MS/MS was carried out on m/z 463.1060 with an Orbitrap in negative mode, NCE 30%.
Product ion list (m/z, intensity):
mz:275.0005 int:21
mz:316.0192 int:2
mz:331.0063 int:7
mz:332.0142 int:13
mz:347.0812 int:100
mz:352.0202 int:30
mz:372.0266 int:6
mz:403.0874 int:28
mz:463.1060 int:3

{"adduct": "[M-H]-", "candidate_formulas": "C18H26ClF4O5P (-2.1 ppm), C14H23Cl2N10O2P (+2.7 ppm), C22H21FO10 (+3.0 ppm), C18H18ClF5N6O (-3.9 ppm), C14H25FN2O12S (+4.4 ppm); 191 CHNOPSFCl formulas within 5 ppm", "formula": "C18H18ClF5N6O", "fragments": "403.0874 C18H14ClF2N6O-", "class": "Diazines / Pyrimidines and pyrimidine derivatives", "smiles": "CNCCCOc1cc(F)c(-c2c(Cl)nc3ncnn3c2NC(C)C(F)(F)F)c(F)c1", "name": "Cevipabulin"}
